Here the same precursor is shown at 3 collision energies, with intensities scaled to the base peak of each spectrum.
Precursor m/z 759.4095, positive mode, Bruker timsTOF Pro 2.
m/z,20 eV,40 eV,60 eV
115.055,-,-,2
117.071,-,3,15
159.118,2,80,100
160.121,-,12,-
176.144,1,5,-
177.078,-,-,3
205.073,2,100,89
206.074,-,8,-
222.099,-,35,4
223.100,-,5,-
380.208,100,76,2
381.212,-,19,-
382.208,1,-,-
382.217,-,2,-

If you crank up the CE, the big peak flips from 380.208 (C21H26N5O2+) to 159.118 (C12H15+).
{"adduct": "[2M+H]+", "formula": "C21H25N5O2", "smiles": "O=C(CCc1nc2c(cnn2C)c(=O)[nH]1)NC1CCC(C)(C)c2ccccc21"}
